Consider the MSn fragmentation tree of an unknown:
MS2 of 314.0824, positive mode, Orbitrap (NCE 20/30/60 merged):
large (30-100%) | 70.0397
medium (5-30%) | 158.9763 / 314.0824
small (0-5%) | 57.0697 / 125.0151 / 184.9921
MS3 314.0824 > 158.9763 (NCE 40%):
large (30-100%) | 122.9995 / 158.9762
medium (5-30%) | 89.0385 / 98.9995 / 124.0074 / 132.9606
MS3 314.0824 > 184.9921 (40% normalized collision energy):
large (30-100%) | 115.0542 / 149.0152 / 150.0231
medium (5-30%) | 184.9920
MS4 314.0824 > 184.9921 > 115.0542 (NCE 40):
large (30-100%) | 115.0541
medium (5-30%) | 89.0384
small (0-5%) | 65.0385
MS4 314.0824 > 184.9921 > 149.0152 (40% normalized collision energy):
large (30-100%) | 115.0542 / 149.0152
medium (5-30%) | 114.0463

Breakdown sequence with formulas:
C14H18Cl2N3O+ -(C7H13N3O)-> C7H5Cl2+
C14H18Cl2N3O+ -(C5H11N3O)-> C9H7Cl2+ -(ClH)-> C9H6Cl+
Adduct: [M+H]+
Formula: C14H17Cl2N3O
Smiles: CCCCC(O)(Cn1cncn1)c1ccc(Cl)cc1Cl
Name: Hexaconazole
